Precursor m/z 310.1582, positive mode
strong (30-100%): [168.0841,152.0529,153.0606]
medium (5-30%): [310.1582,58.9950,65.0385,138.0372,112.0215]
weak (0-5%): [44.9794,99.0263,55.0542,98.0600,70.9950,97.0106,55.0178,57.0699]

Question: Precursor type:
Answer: [M+H]+
Question: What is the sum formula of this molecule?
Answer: C15H23N3O2S
Question: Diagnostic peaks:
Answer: 57.0699 = butyl cation
Question: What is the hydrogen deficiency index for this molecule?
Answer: 6
Question: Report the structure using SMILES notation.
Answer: CC(NC(=O)C1CCCC(=O)N1)c1nc(C(C)(C)C)cs1
Question: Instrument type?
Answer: Orbitrap ID-X, MSn scans merged into one pseudo-MS2
Question: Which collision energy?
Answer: NCE 20/30/40/60 merged
